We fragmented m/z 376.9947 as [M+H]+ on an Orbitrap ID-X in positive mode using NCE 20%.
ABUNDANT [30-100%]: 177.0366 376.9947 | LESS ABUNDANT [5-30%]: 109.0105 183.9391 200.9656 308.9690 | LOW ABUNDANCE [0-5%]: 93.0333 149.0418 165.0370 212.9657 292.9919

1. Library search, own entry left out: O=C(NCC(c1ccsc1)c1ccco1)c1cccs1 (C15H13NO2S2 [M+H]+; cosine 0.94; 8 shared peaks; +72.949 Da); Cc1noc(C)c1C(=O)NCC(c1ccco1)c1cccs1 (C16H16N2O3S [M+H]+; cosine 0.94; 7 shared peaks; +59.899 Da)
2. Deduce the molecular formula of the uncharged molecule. C16H13BrN2O2S
3. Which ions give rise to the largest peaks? 308.9690 C12H10BrN2OS+; 200.9656 C6H6BrN2O+; 183.9391 C6H3BrNO+; 177.0366 C10H9OS+; 109.0105 C6H5S+
4. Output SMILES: O=C(NCC(c1ccsc1)c1ccco1)c1cncc(Br)c1
